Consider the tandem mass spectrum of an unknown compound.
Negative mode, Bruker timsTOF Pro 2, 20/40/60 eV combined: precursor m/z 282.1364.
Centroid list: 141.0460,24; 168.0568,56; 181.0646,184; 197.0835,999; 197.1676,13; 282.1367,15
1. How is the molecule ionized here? [M-H]-
2. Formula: C15H17N5O
3. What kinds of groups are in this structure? nitrile, urea, benzene ring, imidazole
4. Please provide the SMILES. CC(C)NC(=O)NCc1nc(-c2cccc(C#N)c2)c[nH]1
